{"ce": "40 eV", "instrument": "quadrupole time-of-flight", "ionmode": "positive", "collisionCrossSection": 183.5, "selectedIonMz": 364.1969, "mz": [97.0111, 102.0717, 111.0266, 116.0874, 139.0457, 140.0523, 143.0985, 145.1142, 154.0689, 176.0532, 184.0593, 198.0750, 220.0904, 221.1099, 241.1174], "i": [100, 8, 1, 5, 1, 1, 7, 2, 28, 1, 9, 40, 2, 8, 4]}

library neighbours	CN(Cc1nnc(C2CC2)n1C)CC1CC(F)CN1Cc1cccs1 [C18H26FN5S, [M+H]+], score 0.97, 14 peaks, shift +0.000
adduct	[M+H]+
formula	C18H26FN5S
smiles	Cc1nnc(CN(C)CC2CC(F)CN2Cc2cccs2)n1C1CC1
